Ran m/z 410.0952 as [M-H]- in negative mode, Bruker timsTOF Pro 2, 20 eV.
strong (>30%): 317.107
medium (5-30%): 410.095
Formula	C16H18FN5O5S
Rdbe	10
Smiles	COc1cc(=O)c(C(=O)N2CCN(S(N)(=O)=O)CC2)nn1-c1ccc(F)cc1
